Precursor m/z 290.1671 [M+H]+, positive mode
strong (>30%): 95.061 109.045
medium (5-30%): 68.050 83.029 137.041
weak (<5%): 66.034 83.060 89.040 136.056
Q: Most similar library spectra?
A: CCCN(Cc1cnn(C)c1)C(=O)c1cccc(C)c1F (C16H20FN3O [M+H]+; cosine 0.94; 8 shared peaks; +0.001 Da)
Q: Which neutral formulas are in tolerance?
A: C13H21F2N3O2 (-1.2 ppm), C8H22ClF2N7 (+1.7 ppm), C16H20FN3O (+2.7 ppm); 13 CHNOPSFCl formulas within 10 ppm
Q: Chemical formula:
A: C16H20FN3O
Q: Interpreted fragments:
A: 137.041 C8H6FO+; 136.056 C8H7FN+; 109.045 C7H6F+; 95.061 C5H7N2+; 68.050 C4H6N+
Q: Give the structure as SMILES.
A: CCCN(Cc1cnn(C)c1)C(=O)c1cc(C)cc(F)c1
Q: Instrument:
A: Bruker timsTOF Pro 2
Q: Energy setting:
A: 60 eV
Q: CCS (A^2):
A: 177.3
